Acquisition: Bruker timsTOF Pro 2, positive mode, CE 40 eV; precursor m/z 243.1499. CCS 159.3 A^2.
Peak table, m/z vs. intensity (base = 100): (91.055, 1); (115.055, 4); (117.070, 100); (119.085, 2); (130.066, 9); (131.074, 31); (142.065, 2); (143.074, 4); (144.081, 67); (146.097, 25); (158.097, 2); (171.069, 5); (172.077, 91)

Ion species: [M+H]+
Mass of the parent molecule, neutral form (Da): 242.1419
Possible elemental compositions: C7H20ClFN6 (+1.7 ppm), C15H18N2O (+2.9 ppm), C9H20F2N2O3 (-6.5 ppm); 8 CHNOPSFCl formulas within 10 ppm
Top-ranked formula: C15H18N2O
Fragment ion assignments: 172.077 C11H10NO+; 144.081 C10H10N+; 131.074 C9H9N+
What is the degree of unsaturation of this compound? 8
Annotated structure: Cc1ccc2[nH]c(C(=O)NCC3CC3)cc2c1C
